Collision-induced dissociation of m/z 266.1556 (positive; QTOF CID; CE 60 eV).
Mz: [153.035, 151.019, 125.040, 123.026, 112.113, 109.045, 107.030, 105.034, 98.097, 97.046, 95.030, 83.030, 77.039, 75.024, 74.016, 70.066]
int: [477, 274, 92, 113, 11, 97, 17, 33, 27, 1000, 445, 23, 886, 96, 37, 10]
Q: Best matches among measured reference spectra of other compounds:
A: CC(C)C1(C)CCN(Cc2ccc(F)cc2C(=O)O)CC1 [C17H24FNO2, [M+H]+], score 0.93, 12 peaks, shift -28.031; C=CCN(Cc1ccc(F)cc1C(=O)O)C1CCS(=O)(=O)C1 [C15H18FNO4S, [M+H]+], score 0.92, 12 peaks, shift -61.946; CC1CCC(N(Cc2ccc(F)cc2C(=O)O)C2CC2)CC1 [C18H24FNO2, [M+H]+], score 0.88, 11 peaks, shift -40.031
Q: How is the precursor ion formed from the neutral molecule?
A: [M+H]+
Q: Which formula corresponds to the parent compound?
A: C15H20FNO2
Q: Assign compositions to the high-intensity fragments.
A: 153.035 C8H6FO2+, 151.019 C8H4FO2+, 125.040 C7H6FO+, 109.045 C7H6F+, 97.046 C6H6F+, 95.030 C6H4F+
Q: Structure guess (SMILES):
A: CC1CCN(Cc2ccc(F)cc2C(=O)O)C(C)C1
Q: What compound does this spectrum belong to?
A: rac-2-{[(2R,4R)-2,4-dimethylpiperidin-1-yl]methyl}-5-fluorobenzoic acid
